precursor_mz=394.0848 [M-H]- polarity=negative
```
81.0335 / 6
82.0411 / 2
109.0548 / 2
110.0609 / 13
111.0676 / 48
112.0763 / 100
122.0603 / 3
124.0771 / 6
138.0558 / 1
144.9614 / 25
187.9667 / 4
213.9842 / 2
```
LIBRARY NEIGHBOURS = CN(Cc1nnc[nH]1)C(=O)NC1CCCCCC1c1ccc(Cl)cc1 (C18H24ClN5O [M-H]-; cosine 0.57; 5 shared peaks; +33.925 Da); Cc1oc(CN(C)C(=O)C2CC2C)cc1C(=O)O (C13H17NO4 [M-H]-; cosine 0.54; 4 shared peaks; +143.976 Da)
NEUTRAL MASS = 395.0916
FORMULA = C17H19Cl2N5O2
PRECURSOR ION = C17H18Cl2N5O2-
FRAGMENTS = 144.9614 C6H3Cl2-; 112.0763 C6H10NO-; 111.0676 C4H7N4-
GROUPS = amide; benzene ring; piperidine; aryl chloride
SMILES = CN(Cc1nnc[nH]1)C(=O)C1CCCN(C(=O)c2ccc(Cl)c(Cl)c2)C1
INSTRUMENT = Bruker timsTOF Pro 2
COLLISION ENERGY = 60 eV
CCS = 188.3
